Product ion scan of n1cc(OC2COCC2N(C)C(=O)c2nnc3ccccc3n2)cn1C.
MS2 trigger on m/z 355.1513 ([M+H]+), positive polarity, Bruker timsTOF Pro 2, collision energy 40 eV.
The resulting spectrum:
strong (>30%): 241.109
medium (5-30%): 227.093 189.078 171.067 167.082 158.073 158.037 132.056 130.041 111.056 102.034 94.066
